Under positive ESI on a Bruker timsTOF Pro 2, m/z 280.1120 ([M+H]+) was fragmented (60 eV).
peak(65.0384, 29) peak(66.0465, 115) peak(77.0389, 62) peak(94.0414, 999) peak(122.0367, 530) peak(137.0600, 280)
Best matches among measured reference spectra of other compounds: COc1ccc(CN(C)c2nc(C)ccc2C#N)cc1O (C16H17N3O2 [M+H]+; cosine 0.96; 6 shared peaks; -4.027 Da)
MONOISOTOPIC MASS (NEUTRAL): 279.1041
Based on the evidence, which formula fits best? C13H17N3O2S
Annotated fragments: 137.0600 C8H9O2+; 77.0389 C6H5+; 66.0465 C5H6+
Total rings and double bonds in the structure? 7
functional_groups: phenol, methoxy, benzene ring
Proposed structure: CCCc1nnc(NCc2ccc(OC)c(O)c2)s1
What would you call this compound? 2-methoxy-5-{[(5-propyl-1,3,4-thiadiazol-2-yl)amino]methyl}phenol
